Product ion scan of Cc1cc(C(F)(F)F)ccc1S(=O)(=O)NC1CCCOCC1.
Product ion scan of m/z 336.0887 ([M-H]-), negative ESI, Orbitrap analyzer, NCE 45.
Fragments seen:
63.9619	964
64.9698	180
154.0466	299
159.0421	123
160.0559	90
174.0529	999
175.0379	67
180.0627	86
200.0686	646
202.1032	93
212.0713	61
214.0843	284
223.0041	150
232.1137	130
238.0148	170
272.1257	93
336.0881	433
